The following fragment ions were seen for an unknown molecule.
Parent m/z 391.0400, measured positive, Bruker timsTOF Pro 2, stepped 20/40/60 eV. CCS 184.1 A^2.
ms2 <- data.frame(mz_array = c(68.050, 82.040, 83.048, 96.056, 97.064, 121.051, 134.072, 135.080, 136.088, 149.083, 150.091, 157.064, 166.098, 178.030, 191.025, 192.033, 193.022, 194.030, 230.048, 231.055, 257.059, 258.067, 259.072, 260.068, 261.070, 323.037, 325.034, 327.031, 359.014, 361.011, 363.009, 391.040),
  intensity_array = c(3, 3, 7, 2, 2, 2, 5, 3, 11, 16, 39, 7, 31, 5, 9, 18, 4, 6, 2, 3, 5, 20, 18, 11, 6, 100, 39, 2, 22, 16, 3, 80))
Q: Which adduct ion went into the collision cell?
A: [M+H]+
Q: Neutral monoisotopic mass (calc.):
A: 390.0320
Q: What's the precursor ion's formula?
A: C14H17Cl2N4O3S+
Q: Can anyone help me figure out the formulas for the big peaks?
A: 359.014 C13H13Cl2N4O2S+; 323.037 C13H12ClN4O2S+; 166.098 C8H12N3O+; 136.088 C7H10N3+; 82.040 C3H4N3+; 68.050 C4H6N+
Q: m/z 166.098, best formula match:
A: C8H12N3O+
Q: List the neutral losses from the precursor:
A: CH4O (methanol) to 359.014
Q: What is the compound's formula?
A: C14H16Cl2N4O3S
Q: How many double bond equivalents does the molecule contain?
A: 8
Q: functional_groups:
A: methoxy, sulfonamide, benzene ring, aryl chloride
Q: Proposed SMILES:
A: COCc1nc2n(n1)CCCC2NS(=O)(=O)c1cc(Cl)ccc1Cl
Q: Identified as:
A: 2,5-dichloro-N-[2-(methoxymethyl)-5H,6H,7H,8H-[1,2,4]triazolo[1,5-a]pyridin-8-yl]benzene-1-sulfonamide
